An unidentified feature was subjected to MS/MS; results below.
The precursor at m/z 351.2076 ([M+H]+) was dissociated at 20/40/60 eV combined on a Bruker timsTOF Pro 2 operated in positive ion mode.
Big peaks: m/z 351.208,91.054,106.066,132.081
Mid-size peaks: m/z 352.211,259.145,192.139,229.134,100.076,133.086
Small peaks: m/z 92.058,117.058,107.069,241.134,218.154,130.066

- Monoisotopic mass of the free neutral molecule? 350.1994
- Give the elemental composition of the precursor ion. C22H27N2O2+
- Major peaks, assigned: 132.081 C9H10N+, 106.066 C7H8N+, 91.054 C7H7+
- Note: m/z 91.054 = C7H7+
- Assign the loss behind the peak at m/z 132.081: C13H17NO2
- Are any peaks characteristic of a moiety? 91.054 = benzyl/tropylium
- Chemical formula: C22H26N2O2
- What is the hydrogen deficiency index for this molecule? 11
- Groups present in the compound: lactam, tertiary amine, benzene ring, pyrrolidine
- Connectivity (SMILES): O=C1Nc2ccccc2CCC1N1CCC(COCc2ccccc2)C1
